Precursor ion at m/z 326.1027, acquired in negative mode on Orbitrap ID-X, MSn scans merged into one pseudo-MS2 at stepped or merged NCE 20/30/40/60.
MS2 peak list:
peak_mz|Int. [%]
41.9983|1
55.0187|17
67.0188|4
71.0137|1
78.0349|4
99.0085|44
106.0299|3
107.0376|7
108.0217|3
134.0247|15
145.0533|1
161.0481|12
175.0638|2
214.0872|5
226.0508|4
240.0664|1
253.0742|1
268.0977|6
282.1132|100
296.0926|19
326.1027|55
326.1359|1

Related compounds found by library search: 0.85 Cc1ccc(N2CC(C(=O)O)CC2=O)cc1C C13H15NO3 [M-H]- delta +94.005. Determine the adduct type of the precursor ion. [M-H]-. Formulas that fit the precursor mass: C19H18FNOS (+2.0 ppm), C18H17NO5 (-2.1 ppm), C12H22ClNO7 (+4.6 ppm); 26 CHNOPSFCl formulas within 5 ppm. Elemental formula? C18H17NO5. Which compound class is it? Diphenylethers. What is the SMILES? COc1ccccc1Oc1ccc(N2CC(C(=O)O)CC2=O)cc1.
